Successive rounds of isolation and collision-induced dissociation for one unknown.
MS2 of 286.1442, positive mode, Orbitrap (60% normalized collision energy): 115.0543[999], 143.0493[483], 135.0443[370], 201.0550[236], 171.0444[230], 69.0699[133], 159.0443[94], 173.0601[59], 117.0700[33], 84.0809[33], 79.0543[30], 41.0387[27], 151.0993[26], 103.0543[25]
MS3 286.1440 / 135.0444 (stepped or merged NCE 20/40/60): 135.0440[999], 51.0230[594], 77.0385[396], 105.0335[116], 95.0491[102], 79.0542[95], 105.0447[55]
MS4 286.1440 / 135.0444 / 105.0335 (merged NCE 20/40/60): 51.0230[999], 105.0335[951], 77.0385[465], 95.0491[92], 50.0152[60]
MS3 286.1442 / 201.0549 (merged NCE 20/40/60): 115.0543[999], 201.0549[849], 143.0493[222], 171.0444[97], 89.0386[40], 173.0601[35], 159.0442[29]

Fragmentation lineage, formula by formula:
C17H20NO3+, minus C9H13NO gives C8H7O2+, minus CH2O gives C7H5O+
C17H20NO3+, minus C5H11N gives C12H9O3+
{"adduct": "[M+H]+", "formula": "C17H19NO3", "class": "Alkaloids and derivatives", "name": "piperine", "smiles": "O=C(C=CC=Cc1ccc2c(c1)OCO2)N1CCCCC1"}
